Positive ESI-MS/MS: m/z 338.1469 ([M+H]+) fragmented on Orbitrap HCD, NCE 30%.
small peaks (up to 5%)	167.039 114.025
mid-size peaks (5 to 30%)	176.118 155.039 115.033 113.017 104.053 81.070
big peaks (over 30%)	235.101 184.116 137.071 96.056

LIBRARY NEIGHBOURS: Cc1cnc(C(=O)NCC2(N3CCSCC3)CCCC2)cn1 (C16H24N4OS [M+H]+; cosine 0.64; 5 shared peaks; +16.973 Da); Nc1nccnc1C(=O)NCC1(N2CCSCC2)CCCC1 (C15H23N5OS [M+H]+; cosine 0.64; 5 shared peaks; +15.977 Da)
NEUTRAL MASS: 337.1395
FORMULA: C15H23N5S2
PRECURSOR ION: C15H24N5S2+
FRAGMENTS: 235.101 C11H15N4S+, 184.116 C10H18NS+, 167.039 C6H7N4S+, 155.039 C5H7N4S+, 104.053 C4H10NS+, 81.070 C6H9+
SMILES: Cc1cn2nc(NCC3(N4CCSCC4)CCCC3)sc2n1
